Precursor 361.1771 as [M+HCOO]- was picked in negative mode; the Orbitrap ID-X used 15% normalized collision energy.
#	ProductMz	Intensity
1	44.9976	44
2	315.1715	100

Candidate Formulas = C18H24N2O3 (+0.6 ppm), C15H25FN2O4 (-3.0 ppm), C12H25N6O2P (+3.9 ppm); 14 CHNOPSFCl formulas within 5 ppm
Formula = C18H24N2O3
Groups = amide, lactam, methoxy, benzene ring
Smiles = COCCN1C(=O)CCc2cc(NC(=O)C3CCCC3)ccc21
Name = N-[1-(2-METHOXYETHYL)-2-OXO-1,2,3,4-TETRAHYDROQUINOLIN-6-YL]CYCLOPENTANECARBOXAMIDE
